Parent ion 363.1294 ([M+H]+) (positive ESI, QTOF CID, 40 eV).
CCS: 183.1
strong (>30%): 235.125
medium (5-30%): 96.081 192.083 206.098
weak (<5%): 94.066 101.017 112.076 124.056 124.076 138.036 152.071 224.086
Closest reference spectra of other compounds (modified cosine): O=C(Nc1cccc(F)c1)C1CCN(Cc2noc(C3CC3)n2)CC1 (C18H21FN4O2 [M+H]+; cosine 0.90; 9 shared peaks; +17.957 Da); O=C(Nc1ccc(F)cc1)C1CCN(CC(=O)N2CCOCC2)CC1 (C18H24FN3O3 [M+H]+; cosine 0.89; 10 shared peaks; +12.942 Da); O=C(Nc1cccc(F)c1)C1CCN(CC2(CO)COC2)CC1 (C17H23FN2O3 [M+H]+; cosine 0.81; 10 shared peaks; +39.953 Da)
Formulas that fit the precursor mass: C17H19FN4O2S (+2.3 ppm), C19H20ClFN2O2 (+6.6 ppm), C14H29ClFO3PS (-7.3 ppm), C12H17F3N8S (-7.7 ppm), C11H24ClFN4O4S (+8.4 ppm); 106 CHNOPSFCl formulas within 10 ppm
Deduce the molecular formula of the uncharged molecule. C17H19FN4O2S
Which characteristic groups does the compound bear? amide, tertiary amine, benzene ring, piperidine, thiazole, aryl fluoride
Elucidated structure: O=C(CN1CCC(C(=O)Nc2ccc(F)cc2)CC1)Nc1nccs1
